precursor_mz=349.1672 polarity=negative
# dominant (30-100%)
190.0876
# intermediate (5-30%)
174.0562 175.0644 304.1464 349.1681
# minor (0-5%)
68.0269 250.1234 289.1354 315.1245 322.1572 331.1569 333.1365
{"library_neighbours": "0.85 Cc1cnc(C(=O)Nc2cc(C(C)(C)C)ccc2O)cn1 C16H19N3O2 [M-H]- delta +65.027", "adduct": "[M-H]-", "candidate_formulas": "C20H22N4O2 (+0.6 ppm), C17H31FO2S2 (-1.4 ppm), C10H23FN10OS (-4.6 ppm), C13H19FN10O (+5.0 ppm), C14H26F4O5 (+8.1 ppm); 47 CHNOPSFCl formulas within 10 ppm", "formula": "C20H22N4O2", "precursor_ion": "C20H21N4O2-", "fragments": "333.1365 C19H17N4O2-; 331.1569 C20H19N4O-; 304.1464 C19H18N3O-; 190.0876 C11H12NO2-; 174.0562 C10H8NO2-", "smiles": "CC(C)(C)c1ccc(O)c(NC(=O)c2cccc(Cn3cncn3)c2)c1", "instrument": "Bruker timsTOF Pro 2", "collision_energy": "40 eV", "ccs": "196.7"}
